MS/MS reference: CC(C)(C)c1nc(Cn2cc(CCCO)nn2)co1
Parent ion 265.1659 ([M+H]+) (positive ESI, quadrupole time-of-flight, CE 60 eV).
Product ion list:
DOMINANT (above 30% of base peak): 96.0447 94.0656 [C6H8N+] 91.0540 82.0299 [C4H4NO+] 77.0387 | INTERMEDIATE (5-30%): 176.1202 123.0694 [C5H7N4+] 122.0616 [C7H8NO+] 120.0806 [C8H10N+] 108.0824 [C7H10N+] 105.0541 95.0241 93.0571 [C6H7N+] 92.0512 [C6H6N+] 82.0643 [C5H8N+] 70.0778
Ion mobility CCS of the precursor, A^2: 167.1
